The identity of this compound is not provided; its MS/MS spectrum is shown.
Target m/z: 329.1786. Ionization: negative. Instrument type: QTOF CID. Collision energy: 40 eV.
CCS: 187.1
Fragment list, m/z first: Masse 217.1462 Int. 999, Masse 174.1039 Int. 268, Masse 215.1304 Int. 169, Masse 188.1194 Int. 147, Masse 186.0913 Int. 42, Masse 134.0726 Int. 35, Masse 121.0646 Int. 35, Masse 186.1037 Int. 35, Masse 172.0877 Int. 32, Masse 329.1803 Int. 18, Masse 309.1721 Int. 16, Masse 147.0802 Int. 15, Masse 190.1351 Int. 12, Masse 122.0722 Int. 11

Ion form [M-H]-; neutral M computed as 329.1786 + 1.0073 = 330.1859.
The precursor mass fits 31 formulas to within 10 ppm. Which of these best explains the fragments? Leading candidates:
C18H23FN4O +0.9 ppm, 100%
C21H22N4 +4.3 ppm, 99%
C11H20F2N10 +5.5 ppm, 100%
C18H26N4S -5.9 ppm, 99%
C20H26O4 +8.4 ppm, 99%
Coverage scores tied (C18H23FN4O, C11H20F2N10); formula set to C18H23FN4O (+0.9 ppm, RDBE 9).
Going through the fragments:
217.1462 C12H17N4-, loss of C6H5FO
215.1304 C12H15N4-, loss of C6H7FO
188.1194 C11H14N3-, loss of C7H8FNO
186.1037 C11H12N3-, loss of C7H10FNO
186.0913 C12H12NO-, loss of C6H10FN3
174.1039 C10H12N3-, loss of C8H10FNO
172.0877 C10H10N3-, loss of C8H12FNO
134.0726 C7H8N3-, loss of C11H14FNO
121.0646 C8H9O-, loss of C10H13FN4
Which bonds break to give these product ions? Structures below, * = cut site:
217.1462 *N1CC(c2nc(C3CC3)n[nH]2)C(C2CC2)C1
215.1304 *N1CC(c2nc(C3CC3)n[nH]2)C(C2CC2)C1
174.1039 *C(c1nc(C2CC2)n[nH]1)C(*)C1CC1
172.0877 *C(c1nc(C2CC2)n[nH]1)C(*)C1CC1
Confirmed: O=C(C(F)=C1CCC1)N1CC(c2nc(C3CC3)n[nH]2)C(C2CC2)C1 (C18H23FN4O).
